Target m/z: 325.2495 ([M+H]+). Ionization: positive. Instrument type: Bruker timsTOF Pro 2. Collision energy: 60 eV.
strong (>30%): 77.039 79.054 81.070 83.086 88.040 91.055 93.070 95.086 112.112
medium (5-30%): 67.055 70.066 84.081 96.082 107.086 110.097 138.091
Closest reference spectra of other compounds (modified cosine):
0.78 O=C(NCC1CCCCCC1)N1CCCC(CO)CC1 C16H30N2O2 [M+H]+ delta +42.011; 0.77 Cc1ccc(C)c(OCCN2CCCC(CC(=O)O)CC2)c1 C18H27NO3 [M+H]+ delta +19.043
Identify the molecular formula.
C18H32N2O3
Seeing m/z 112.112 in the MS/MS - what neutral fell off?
C11H19NO3
Unsaturation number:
4
Give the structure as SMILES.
CC1(O)CCCN(C(=O)NC2CCOC3(CCCCC3)C2)CC1
